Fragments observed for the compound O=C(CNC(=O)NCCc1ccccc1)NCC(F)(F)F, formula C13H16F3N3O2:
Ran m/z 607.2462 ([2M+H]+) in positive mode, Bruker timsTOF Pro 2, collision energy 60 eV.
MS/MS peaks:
peaks = {105.0703: 8, 148.0773: 12, 157.0584: 100}
Collision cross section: 226.8
